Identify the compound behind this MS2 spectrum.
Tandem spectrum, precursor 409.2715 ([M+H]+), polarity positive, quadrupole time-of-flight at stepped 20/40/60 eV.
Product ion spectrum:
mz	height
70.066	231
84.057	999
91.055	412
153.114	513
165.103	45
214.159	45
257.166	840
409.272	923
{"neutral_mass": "408.2638", "formula": "C23H32N6O", "rdbe": "11", "smiles": "Cn1cnnc1C1CCCN1C(=O)NC1CCC2CN(Cc3ccccc3)CC2C1"}
